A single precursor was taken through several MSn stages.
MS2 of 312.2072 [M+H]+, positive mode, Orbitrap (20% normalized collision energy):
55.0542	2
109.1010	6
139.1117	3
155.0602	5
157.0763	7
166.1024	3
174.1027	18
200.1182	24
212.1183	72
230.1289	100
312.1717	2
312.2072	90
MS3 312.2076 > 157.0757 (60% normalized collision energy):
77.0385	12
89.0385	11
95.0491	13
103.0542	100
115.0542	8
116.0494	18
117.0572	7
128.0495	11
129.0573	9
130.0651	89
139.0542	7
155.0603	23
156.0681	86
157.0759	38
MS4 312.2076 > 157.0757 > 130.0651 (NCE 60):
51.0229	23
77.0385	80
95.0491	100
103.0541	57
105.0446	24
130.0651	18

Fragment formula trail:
C19H26N3O+ -(C9H17NO)-> C10H9N2+ -(CHN)-> C9H8N+
{"formula": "C19H25N3O", "smiles": "c1ccc(-n2ccnc2)c(CNC2CCOC3(CCCC3)C2)c1"}
